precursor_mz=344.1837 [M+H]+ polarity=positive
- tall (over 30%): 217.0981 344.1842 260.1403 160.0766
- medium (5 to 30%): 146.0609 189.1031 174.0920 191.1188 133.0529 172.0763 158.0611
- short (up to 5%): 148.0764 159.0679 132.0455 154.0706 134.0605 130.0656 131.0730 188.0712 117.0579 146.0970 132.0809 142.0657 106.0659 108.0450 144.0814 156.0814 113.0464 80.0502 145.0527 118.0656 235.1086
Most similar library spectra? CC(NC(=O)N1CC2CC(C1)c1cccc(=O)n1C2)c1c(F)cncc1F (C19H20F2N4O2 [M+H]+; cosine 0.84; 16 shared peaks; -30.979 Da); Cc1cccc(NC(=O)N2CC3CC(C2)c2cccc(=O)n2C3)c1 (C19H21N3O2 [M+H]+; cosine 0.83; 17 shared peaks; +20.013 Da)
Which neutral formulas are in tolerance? C16H21N7O2 (+2.2 ppm), C11H27FN5O4P (-6.0 ppm), C12H27ClFN5O3 (-6.5 ppm); 41 CHNOPSFCl formulas within 10 ppm
What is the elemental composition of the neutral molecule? C16H21N7O2
Formula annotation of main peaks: 260.1403 C14H18N3O2+; 217.0981 C12H13N2O2+; 191.1188 C11H15N2O+; 189.1031 C11H13N2O+; 174.0920 C11H12NO+; 172.0763 C11H10NO+; 160.0766 C10H10NO+; 146.0609 C9H8NO+
Structure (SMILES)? CC(NC(=O)N1CC2CC(C1)c1cccc(=O)n1C2)c1nnnn1C
Instrument: Bruker timsTOF Pro 2
Collision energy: 20/40/60 eV combined
CCS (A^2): 167.4
